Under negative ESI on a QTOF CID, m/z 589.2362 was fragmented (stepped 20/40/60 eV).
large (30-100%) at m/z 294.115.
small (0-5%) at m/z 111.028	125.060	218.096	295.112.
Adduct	[2M-H]-
Formula	C15H18FNO4
Groups	carboxylic acid; amide; methoxy; benzene ring; aryl fluoride
Smiles	COc1ccc(F)cc1C(=O)NC1CCC(C(=O)O)CC1
